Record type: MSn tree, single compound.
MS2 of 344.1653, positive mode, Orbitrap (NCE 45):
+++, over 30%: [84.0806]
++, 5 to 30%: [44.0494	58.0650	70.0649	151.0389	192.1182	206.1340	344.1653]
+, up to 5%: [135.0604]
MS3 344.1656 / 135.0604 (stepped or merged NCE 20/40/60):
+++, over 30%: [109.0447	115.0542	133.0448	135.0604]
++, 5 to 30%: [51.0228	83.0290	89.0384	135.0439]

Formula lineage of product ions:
C20H23FNO3+, minus C11H15NO3 gives C9H8F+
How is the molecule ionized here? [M+H]+
MolecularFormula: C20H22FNO3
Structure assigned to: N-Methylparoxetine
Propose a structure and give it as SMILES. CN1CCC(c2ccc(F)cc2)C(COc2ccc3c(c2)OCO3)C1
